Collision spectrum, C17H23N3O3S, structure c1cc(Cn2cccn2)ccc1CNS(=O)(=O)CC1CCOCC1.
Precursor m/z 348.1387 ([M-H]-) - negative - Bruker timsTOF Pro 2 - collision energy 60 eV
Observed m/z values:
mass | 157.077 | 116.050 | 77.965 | 67.030 | 64.972 | 63.963
Intensity | 3 | 25 | 6 | 18 | 6 | 100
